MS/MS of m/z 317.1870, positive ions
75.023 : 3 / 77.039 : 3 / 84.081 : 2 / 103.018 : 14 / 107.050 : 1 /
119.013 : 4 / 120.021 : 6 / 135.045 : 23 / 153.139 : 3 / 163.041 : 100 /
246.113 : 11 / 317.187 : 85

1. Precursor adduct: [M+H]+
2. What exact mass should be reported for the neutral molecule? 316.1787
3. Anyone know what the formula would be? C18H24N2O3
4. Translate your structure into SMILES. COC(=O)c1ccc(C(=O)N2CCC(N3CCCC3)CC2)cc1
5. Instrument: Bruker timsTOF Pro 2
6. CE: stepped 20/40/60 eV
7. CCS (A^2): 178.0
